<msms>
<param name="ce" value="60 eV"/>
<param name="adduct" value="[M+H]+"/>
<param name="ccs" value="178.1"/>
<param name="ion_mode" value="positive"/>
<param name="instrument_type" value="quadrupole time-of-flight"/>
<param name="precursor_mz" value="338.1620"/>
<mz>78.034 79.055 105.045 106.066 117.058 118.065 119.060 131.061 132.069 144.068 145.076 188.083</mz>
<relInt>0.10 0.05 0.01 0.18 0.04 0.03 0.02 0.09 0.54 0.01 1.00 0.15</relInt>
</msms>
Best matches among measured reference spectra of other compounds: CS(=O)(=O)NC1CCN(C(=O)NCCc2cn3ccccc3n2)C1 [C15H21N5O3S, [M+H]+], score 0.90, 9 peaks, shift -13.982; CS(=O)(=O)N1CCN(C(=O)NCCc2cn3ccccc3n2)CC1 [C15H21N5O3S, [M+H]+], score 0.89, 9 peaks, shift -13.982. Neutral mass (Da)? 337.1539. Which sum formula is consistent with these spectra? C18H19N5O2. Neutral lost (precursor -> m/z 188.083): C8H10N2O. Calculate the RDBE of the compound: 12. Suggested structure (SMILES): NC(=O)C(NC(=O)NCCc1cn2ccccc2n1)c1ccccc1.
